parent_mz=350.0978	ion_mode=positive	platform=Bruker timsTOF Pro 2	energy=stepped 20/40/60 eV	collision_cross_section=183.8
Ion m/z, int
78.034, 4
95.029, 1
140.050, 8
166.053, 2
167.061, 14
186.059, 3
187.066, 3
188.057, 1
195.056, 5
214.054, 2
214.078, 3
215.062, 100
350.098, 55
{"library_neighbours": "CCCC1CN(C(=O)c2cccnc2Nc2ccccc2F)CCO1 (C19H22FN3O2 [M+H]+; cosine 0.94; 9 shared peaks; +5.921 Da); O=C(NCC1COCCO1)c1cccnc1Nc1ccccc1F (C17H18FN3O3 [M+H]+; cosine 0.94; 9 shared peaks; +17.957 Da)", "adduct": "[M+H]+", "neutral_mass": "349.0896", "formula": "C16H16FN3O3S", "precursor_ion": "C16H17FN3O3S+", "name": "N-(1,1-dioxo-1lambda6-thiolan-3-yl)-2-[(2-fluorophenyl)amino]pyridine-3-carboxamide", "smiles": "O=C(NC1CCS(=O)(=O)C1)c1cccnc1Nc1ccccc1F"}
